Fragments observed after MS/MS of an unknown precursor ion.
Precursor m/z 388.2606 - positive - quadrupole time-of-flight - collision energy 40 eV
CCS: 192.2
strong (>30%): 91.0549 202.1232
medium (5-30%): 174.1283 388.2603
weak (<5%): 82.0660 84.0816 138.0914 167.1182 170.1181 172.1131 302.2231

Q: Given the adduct [M+H]+, what is the neutral mass? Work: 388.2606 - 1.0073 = 387.2533 Da.
Searched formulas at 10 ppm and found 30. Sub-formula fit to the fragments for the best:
C22H33N3O3 +2.9 ppm, 100%
C20H30FN7 -3.5 ppm, 99%
C18H29N9O +9.9 ppm, 100%
The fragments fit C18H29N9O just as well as C22H33N3O3, but the true formula is C22H33N3O3 (+2.9 ppm, RDBE 8).
Consistent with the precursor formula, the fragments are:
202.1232 C13H16NO+, loss of C9H18N2O2
174.1283 C12H16N+, loss of C10H18N2O3
167.1182 C9H15N2O+, loss of C13H19NO2
91.0549 C7H7+, loss of C15H27N3O3; benzyl/tropylium
84.0816 C5H10N+, loss of C17H24N2O3; tetrahydropyridinium (piperidine type)
Output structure O(C)CCC(=O)N1CCC(NC(=O)C2CCN(Cc3ccccc3)CC2)CC1, formula C22H33N3O3.
